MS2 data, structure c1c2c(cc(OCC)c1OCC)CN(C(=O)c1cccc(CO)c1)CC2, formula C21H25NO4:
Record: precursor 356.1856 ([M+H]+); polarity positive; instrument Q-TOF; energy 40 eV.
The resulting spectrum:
[89.0388,20]
[107.0495,11]
[119.0492,2]
[135.0446,100]
